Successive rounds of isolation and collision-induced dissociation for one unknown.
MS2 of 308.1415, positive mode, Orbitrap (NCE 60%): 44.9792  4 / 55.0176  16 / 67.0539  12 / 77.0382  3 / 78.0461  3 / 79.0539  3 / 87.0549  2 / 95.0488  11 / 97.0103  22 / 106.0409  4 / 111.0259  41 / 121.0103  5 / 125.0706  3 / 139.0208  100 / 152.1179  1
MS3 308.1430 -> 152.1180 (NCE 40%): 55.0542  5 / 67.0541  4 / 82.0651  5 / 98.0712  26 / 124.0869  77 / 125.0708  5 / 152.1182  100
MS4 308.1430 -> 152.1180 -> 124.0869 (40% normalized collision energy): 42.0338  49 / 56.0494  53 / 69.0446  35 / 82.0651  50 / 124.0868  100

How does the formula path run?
C15H22N3O2S+ -(C7H8O2S)-> C8H14N3+ -(C2H4)-> C6H10N3+
{"adduct": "[M+H]+", "formula": "C15H21N3O2S", "smiles": "CCc1ccsc1C(=O)N1CCC(N2CCNC2=O)CC1"}
